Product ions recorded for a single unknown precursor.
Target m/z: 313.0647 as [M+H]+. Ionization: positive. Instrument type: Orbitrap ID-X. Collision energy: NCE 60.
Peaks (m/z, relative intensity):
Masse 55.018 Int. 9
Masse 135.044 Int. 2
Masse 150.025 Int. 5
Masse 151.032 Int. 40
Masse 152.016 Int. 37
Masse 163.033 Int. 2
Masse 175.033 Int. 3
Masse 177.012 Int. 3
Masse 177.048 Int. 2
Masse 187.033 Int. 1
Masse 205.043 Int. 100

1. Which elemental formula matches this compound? C16H12N2O3S
2. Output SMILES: O=C(Nc1ccc2ncsc2c1)C1COc2ccccc2O1
